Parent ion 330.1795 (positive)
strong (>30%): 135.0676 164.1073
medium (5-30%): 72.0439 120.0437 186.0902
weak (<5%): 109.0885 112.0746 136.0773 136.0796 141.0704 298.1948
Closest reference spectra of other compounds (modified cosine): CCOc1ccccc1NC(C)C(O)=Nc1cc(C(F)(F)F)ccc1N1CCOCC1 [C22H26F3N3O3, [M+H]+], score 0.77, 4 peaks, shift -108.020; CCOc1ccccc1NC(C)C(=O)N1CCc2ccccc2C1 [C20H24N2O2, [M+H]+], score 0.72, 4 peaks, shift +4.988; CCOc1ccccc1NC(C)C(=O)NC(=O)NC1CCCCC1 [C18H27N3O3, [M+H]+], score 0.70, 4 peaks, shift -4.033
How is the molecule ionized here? [M+Na]+
Possible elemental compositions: C16H25N3O3 (+2.2 ppm), C11H26ClN7O (+5.0 ppm), C16H25F4N (-6.6 ppm); 14 CHNOPSFCl formulas within 10 ppm
Q: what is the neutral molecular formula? C16H25N3O3
Determine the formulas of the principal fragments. 164.1073 C10H14NO+; 135.0676 C8H9NO+; 120.0437 C7H6NO+
Which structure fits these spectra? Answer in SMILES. c1cccc(OCC)c1NC(C)C(=O)NC(=O)NC(C)(C)C
Which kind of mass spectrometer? Bruker timsTOF Pro 2
Which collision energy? 40 eV
Collision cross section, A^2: 188.2
